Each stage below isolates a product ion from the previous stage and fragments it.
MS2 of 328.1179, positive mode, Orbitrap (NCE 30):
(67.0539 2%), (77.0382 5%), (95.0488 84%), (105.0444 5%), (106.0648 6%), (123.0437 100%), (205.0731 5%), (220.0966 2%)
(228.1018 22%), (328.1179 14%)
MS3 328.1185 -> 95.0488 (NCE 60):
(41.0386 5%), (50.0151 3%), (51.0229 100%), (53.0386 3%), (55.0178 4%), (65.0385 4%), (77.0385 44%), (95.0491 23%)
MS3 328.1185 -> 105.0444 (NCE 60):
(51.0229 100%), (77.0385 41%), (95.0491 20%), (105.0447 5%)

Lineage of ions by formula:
C18H18NO5+ -(C12H11NO4)-> C6H7O+
{"adduct": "[M+H]+", "formula": "C18H17NO5", "smiles": "COc1ccccc1Oc1ccc(N2CC(C(=O)O)CC2=O)cc1"}
